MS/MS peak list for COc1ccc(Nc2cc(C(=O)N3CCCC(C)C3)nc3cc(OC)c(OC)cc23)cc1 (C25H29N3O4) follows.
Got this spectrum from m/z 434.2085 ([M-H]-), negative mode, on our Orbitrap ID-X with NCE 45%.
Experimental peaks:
(41.9980, 12) <CNO->, (44.9976, 9), (175.0405, 12), (389.1378, 12) <C22H19N3O4->, (404.1617, 100) <C23H22N3O4->, (419.1853, 80) <C24H25N3O4->
